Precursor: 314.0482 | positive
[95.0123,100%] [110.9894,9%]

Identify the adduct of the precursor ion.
[M+H]+
Composition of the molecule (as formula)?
C16H11NO4S
In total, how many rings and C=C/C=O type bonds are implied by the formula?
12
Anyone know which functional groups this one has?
ester; amide; benzene ring; furan; thiophene
Report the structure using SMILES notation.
O=C(Oc1cccc(NC(=O)c2cccs2)c1)c1ccco1
Which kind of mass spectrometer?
Orbitrap ID-X
Energy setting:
60% (normalized)
